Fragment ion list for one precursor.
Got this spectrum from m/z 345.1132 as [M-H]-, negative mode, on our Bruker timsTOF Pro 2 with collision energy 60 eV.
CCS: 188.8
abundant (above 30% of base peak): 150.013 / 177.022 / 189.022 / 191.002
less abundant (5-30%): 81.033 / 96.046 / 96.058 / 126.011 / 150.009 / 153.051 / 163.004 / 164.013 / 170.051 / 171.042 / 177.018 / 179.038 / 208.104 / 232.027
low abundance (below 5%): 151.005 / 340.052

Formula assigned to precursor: C17H18ClN4O2-
Suggest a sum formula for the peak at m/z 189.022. C10H6ClN2-
Anyone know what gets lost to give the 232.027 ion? C6H11NO
Neutral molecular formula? C17H19ClN4O2
Molecular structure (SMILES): Cc1c(NC(=O)C2CCCC(=O)N2C)cnn1-c1cccc(Cl)c1
Which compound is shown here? N-[1-(3-chlorophenyl)-5-methyl-1H-pyrazol-4-yl]-1-methyl-6-oxopiperidine-2-carboxamide
